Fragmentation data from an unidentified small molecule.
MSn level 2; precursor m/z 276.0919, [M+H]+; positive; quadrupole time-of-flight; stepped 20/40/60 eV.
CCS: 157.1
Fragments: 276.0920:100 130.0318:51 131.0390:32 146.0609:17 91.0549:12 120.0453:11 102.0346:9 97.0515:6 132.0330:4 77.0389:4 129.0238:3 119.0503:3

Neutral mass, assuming [M+H]+: 276.0919 - 1.0073 = 275.0846 Da.
Mass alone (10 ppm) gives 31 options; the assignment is C12H13N5OS, error +2.0 ppm, RDBE 9.
MS2 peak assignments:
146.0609 C9H8NO+, loss of C3H6N4S
131.0390 C3H7N4S+, loss of C9H7NO
120.0453 C7H6NO+, loss of C5H8N4S
102.0346 C7H4N+, loss of C5H10N4OS
97.0515 C3H5N4+, loss of C9H9NOS
91.0549 C7H7+, loss of C5H7N5OS
77.0389 C6H5+, loss of C6H9N5OS; phenyl
Which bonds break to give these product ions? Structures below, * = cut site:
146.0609 *CCOc1ccccc1C#N
131.0390 *Sc1nnc(N)n1C
120.0453 *Oc1ccccc1C#N
102.0346 *c1ccccc1C#N
Spectrum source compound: n1(C)c(N)nnc1SCCOc1ccccc1C#N, C12H13N5OS.
